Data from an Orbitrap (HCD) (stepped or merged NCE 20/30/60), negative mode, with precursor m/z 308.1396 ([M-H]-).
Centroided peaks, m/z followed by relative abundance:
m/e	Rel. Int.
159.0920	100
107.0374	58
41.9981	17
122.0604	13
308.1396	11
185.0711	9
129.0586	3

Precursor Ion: C18H18N3O2-
Diagnostic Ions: 41.9981 = cyanate
Formula: C18H19N3O2
Rdbe: 11
Smiles: c1(NC(=O)NCCc2c[nH]c3ccccc23)ccccc1OC
